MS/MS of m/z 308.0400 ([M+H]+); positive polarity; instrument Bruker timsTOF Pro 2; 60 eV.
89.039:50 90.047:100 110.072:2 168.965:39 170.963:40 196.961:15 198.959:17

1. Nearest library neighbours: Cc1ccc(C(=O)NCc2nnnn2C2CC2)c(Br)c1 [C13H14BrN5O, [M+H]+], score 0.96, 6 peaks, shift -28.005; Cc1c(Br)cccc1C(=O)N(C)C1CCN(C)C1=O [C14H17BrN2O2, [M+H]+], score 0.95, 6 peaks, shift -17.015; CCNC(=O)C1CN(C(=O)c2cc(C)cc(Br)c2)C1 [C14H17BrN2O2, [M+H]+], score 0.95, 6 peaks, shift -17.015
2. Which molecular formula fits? C13H14BrN3O
3. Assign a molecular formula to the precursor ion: C13H15BrN3O+
4. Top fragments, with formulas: 168.965 C7H6Br+, 90.047 C7H6+, 89.039 C7H5+
5. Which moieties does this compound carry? amide; benzene ring; pyrazole; aryl bromide
6. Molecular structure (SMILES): Cc1ccc(C(=O)N(C)c2cnn(C)c2)c(Br)c1
